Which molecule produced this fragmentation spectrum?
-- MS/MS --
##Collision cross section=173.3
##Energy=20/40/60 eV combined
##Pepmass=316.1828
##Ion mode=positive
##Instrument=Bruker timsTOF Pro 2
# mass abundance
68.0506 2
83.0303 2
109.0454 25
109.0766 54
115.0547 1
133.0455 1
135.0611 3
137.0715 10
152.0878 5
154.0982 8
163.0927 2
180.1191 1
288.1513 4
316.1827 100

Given [M+H]+, one obtains M = 316.1828 - 1.0073 = 315.1755 Da.
Mass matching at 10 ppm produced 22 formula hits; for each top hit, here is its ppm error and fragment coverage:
C15H23F2N3O2 -1.0 ppm, 91%
C18H22FN3O +2.6 ppm, 97%
C11H19F2N9 +7.5 ppm, 78%
C15H26FN3OS -8.1 ppm, 91%
The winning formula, C18H22FN3O, shows a +2.6 ppm deviation and RDBE 9.
Sub-formulas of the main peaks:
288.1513 C16H19FN3O+, loss of ethylene (C2H4)
154.0982 C7H12N3O+, loss of C11H11F
152.0878 C9H11FN+, loss of C9H12N2O
137.0715 C7H9N2O+, loss of C11H14FN
109.0454 C7H6F+, loss of C11H17N3O; fluorobenzyl
Annotation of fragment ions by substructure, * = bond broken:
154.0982 *NC(=O)Cc1c(C)n[nH]c1C
137.0715 *C(=O)Cc1c(C)n[nH]c1C
109.0454 *Cc1cccc(F)c1
Formula C18H22FN3O - structure Cc1n[nH]c(C)c1CC(=O)NC1(Cc2cccc(F)c2)CCC1.
